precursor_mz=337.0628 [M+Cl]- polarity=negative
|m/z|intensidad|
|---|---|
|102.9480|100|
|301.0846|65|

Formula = C15H15ClN4O
Groups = amide; benzene ring; pyrrolidine; pyrimidine; aryl chloride
Smiles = O=C(Nc1cnc(N2CCCC2)nc1)c1cccc(Cl)c1
Name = 3-CHLORO-N-[2-(PYRROLIDIN-1-YL)PYRIMIDIN-5-YL]BENZAMIDE
Instrument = Orbitrap ID-X
Collision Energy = 60% (normalized)
